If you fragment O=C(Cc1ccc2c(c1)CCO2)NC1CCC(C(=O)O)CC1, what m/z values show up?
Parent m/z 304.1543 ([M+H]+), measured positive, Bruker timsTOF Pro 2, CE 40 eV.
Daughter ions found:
79.055	6
81.071	23
105.071	2
133.066	100
178.087	2
